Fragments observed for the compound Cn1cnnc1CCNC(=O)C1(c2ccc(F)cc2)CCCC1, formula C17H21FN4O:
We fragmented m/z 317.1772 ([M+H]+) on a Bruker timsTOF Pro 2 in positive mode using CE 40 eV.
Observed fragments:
98.0723 22
109.0455 100
110.0721 47
127.0986 29
137.0828 5
163.0925 57
